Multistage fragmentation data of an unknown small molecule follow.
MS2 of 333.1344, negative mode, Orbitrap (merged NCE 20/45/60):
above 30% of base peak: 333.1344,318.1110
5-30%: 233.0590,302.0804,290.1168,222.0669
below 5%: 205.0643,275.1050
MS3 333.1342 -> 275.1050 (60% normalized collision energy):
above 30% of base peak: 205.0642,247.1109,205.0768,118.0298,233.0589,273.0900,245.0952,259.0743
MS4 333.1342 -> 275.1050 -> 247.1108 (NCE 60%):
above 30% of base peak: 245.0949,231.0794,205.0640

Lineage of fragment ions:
C19H17N4O2- -(C2H4NO)-> C17H13N3O- -(CO)-> C16H13N3-
How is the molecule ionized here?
[M-H]-
So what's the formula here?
C19H18N4O2
Annotated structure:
c1cc(OC)ccc1-c1nc2ccc(C3=NNC(=O)CC3C)cc2[nH]1
Assigned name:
pimobendan
